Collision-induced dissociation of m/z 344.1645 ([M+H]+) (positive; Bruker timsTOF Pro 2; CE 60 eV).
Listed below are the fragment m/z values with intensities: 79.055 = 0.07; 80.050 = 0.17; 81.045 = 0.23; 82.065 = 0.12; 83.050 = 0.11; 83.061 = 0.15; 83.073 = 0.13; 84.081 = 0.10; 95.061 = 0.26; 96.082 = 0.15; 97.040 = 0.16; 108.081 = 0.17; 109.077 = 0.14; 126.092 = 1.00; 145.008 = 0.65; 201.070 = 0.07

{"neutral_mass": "343.1566", "precursor_ion": "C15H26N3O4S+", "fragments": "145.008 C4H5N2O2S+, 126.092 C7H12NO+, 108.081 C7H10N+, 96.082 C6H10N+, 95.061 C5H7N2+, 83.061 C4H7N2+, 81.045 C4H5N2+, 80.050 C5H6N+", "formula": "C15H25N3O4S", "rdbe": "5", "groups": "carboxylic acid, sulfonamide, piperidine, pyrazole", "smiles": "CCCCn1cc(S(=O)(=O)N2CCCC(CC(=O)O)C2)c(C)n1"}
